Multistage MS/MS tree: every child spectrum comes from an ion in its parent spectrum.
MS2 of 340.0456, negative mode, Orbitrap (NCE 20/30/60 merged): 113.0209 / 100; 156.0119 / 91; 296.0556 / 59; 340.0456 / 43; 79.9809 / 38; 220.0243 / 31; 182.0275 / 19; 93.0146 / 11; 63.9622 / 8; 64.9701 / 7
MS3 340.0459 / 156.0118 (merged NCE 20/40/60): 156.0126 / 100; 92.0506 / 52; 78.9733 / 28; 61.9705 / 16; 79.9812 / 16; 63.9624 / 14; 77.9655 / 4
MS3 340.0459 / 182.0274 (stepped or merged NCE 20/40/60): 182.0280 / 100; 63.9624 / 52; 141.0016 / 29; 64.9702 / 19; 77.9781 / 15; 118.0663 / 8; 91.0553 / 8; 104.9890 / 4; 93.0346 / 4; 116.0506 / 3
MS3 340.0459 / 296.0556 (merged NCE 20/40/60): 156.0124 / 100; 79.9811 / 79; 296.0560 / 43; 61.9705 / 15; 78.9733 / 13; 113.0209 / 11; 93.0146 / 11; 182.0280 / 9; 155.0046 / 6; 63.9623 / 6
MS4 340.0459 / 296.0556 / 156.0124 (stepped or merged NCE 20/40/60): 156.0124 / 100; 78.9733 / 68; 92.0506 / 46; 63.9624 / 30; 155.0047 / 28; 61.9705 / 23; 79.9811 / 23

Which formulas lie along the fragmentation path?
C15H12F2NO4S-, minus CO2 gives C14H12F2NO2S-, minus C8H6F2 gives C6H6NO2S-
ADDUCT: [M-H]-
FORMULA: C15H13F2NO4S
SMILES: CC(NS(=O)(=O)c1cccc(C(=O)O)c1)c1cc(F)ccc1F
